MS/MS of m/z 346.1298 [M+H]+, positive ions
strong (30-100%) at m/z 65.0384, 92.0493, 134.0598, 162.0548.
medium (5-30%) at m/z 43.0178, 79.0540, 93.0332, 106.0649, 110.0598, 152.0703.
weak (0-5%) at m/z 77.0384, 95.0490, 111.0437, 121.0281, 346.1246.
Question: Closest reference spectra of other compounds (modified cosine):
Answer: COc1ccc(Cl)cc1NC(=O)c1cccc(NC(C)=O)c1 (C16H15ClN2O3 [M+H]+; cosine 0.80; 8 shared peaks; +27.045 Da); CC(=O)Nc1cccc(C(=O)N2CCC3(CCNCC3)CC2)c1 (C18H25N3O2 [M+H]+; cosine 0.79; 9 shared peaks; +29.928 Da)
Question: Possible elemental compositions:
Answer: C19H15N5O2 (-0.1 ppm), C15H20FNO7 (+0.4 ppm), C12H20F4N3O2P (-1.2 ppm), C11H25ClN3O5P (+1.4 ppm), C16H24FNO2S2 (-2.1 ppm); 33 CHNOPSFCl formulas within 5 ppm
Question: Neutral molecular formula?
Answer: C19H15N5O2
Question: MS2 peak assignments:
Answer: 134.0598 C8H8NO+; 92.0493 C6H6N+; 43.0178 C2H3O+
Question: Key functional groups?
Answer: amide; benzene ring; pyrazole
Question: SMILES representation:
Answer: c1ccc(-c2ccn[nH]2)cc1-c1noc(-c2cccc(NC(C)=O)c2)n1
Question: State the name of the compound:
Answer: N-(3-{3-[3-(1H-PYRAZOL-5-YL)PHENYL]-1,2,4-OXADIAZOL-5-YL}PHENYL)ACETAMIDE
Question: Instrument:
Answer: Orbitrap ID-X, MSn scans merged into one pseudo-MS2
Question: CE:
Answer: stepped or merged NCE 20/30/40/60
